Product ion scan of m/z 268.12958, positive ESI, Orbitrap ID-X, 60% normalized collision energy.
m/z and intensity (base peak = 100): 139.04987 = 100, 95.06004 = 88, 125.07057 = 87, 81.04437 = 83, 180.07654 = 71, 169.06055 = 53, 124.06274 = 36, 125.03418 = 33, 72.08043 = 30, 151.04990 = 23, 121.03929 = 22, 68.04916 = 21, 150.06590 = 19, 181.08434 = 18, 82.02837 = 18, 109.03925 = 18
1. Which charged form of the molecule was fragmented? [M+H]+
2. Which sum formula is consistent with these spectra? C12H17N3O4
3. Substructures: carboxylic acid; amide; imidazole
4. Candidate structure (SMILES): CCCN(CC(=O)O)C(=O)c1cnc2n1CCOC2
